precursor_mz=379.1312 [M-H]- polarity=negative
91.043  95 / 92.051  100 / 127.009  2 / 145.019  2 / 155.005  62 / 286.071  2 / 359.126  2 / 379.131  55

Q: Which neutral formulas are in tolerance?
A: C19H22F2N2O2S (+3.9 ppm), C13H24N4O7S (+5.0 ppm), C18H24N2O5S (-5.6 ppm), C15H26Cl2F4N2 (-6.4 ppm); 124 CHNOPSFCl formulas within 10 ppm
Q: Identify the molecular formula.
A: C19H22F2N2O2S
Q: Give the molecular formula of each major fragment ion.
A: 92.051 C6H6N-, 91.043 C6H5N-
Q: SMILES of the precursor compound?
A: O=S(=O)(Nc1ccccc1)C1CCCN(Cc2ccc(C(F)F)cc2)C1
Q: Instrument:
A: Bruker timsTOF Pro 2
Q: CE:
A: 40 eV
Q: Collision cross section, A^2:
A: 190.8
